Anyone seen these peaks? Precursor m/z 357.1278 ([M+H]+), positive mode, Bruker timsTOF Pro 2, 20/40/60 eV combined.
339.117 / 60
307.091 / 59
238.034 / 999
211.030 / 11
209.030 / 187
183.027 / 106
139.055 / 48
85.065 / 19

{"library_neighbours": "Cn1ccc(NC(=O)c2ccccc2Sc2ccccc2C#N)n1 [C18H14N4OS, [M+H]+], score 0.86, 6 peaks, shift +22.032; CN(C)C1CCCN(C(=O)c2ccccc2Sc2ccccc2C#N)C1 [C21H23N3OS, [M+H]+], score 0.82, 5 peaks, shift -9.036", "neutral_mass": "356.1195", "formula": "C19H20N2O3S", "groups": "amide, alcohol, methoxy, nitrile, benzene ring", "smiles": "COCC(C)(O)CNC(=O)c1ccccc1Sc1ccccc1C#N"}
